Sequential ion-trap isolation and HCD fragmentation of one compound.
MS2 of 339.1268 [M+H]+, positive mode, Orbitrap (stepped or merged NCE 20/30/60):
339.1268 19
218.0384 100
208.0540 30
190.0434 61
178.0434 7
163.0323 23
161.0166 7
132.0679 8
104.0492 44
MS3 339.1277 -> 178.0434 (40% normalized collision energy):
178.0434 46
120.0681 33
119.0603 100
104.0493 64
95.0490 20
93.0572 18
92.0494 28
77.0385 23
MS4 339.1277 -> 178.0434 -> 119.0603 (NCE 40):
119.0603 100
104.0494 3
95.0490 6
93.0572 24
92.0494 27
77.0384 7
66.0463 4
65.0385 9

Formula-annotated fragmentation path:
C18H19N4OS+ -(C10H11NO)-> C8H8N3S+ -(CHNS)-> C7H7N2+
FORMULA: C18H18N4OS
SMILES: CCc1cccc(NC(=O)CSc2ncnn2-c2ccccc2)c1
